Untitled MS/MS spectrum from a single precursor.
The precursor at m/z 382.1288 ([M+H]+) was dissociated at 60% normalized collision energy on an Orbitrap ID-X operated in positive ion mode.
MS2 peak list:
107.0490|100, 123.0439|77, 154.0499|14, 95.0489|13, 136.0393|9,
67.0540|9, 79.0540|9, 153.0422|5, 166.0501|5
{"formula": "C21H19NO6", "smiles": "c1cccc(CN(Cc2cc(O)ccc2O)c2ccc(O)c(C(=O)O)c2)c1O", "name": "Lavendustin A"}
